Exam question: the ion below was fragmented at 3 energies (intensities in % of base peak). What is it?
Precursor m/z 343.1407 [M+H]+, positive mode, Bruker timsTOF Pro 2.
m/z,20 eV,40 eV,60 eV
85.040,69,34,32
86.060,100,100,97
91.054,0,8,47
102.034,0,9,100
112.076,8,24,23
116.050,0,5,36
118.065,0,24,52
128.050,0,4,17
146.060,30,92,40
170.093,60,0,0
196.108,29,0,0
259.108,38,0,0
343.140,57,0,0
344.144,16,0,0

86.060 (C4H8NO+) rules the low-energy spectrum, and 102.034 (C7H4N+) rules the high-energy one.
fragments: 259.108 C14H15N2O3+; 196.108 C9H14N3O2+; 170.093 C7H12N3O2+; 146.060 C9H8NO+; 128.050 C9H6N+; 118.065 C8H8N+; 116.050 C8H6N+; 112.076 C6H10NO+
formula: C17H18N4O4
smiles: Cc1nnc(C2COCCN2C(=O)C(C)Oc2cccc(C#N)c2)o1
name: 3-({1-[3-(5-methyl-1,3,4-oxadiazol-2-yl)morpholin-4-yl]-1-oxopropan-2-yl}oxy)benzonitrile
